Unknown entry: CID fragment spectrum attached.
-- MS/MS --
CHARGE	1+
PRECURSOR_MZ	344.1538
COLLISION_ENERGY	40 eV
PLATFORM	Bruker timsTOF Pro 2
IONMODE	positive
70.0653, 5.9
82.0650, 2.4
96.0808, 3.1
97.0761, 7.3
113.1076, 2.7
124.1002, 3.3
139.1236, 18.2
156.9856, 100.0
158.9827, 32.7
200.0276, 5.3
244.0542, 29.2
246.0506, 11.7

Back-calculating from [M+H]+, 344.1538 - 1.0073 yields a neutral mass of 343.1465 Da.
Accurate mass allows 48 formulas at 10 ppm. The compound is C16H23ClFN3O2 (+0.7 ppm, 6 rings plus double bonds).
Consistent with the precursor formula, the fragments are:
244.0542 C11H12ClFNO2+, loss of C5H12N2
156.9856 C7H3ClFO+, loss of C9H21N3O
139.1236 C8H15N2+, loss of C8H9ClFNO2
97.0761 C5H9N2+, loss of C11H15ClFNO2
70.0653 C4H8N+, loss of C12H16ClFN2O2
The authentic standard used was 2-chloro-3-fluoro-N-[2-hydroxy-3-(4-methylpiperazin-1-yl)propyl]-N-methylbenzamide, C16H23ClFN3O2, SMILES CN1CCN(CC(O)CN(C)C(=O)c2cccc(F)c2Cl)CC1.
